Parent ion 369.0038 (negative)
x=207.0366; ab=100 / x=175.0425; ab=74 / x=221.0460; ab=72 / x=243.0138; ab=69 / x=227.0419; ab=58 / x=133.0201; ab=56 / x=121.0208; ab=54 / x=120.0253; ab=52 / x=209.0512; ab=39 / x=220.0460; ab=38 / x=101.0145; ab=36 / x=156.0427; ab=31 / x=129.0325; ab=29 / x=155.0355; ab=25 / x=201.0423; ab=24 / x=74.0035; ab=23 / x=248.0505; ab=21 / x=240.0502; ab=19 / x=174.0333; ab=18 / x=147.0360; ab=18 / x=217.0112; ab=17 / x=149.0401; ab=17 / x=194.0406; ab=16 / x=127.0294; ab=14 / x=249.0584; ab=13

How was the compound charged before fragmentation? [M-H]-
State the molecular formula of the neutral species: C14H9ClF2N4O2S
Main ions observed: 175.0425 C8H4FN4-, 155.0355 C8H3N4-
Interpret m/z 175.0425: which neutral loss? C6H4ClFO2S
Enter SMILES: O=S(=O)(Nc1cc(-c2nc[nH]n2)ccc1F)c1c(F)cccc1Cl
Instrument: Bruker timsTOF Pro 2
Which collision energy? 60 eV
CCS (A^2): 171.0
